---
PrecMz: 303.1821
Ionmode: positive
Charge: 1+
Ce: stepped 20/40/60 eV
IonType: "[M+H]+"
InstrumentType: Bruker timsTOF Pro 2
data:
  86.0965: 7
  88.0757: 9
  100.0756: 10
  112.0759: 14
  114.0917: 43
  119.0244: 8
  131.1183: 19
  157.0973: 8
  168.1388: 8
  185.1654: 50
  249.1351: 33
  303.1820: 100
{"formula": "C16H22N4O2", "smiles": "CN1CCOC(CN(CC2CC2)C(=O)c2cc(C#N)c[nH]2)C1"}
